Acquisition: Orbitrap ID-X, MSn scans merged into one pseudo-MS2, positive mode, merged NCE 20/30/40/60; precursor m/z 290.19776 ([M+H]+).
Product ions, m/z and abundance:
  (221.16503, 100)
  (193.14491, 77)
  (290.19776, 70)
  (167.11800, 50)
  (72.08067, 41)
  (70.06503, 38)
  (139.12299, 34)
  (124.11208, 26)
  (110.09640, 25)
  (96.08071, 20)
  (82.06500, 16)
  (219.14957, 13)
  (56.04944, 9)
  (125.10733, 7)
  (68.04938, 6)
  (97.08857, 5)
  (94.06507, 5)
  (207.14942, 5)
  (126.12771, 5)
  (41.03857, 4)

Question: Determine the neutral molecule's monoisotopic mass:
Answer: 289.1903
Question: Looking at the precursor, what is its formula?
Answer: C15H24N5O+
Question: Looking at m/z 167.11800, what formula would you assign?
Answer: C9H15N2O+
Question: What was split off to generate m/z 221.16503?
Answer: C2H3N3
Question: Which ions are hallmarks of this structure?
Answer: 70.06503 = pyrrolinium (proline/pyrrolidine immonium)
Question: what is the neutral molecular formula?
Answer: C15H23N5O
Question: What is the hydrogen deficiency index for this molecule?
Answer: 7
Question: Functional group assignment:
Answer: lactam; tertiary amine; piperidine
Question: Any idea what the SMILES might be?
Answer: O=C1C(N2CCCC(Cn3ccnn3)C2)CCN1C1CC1
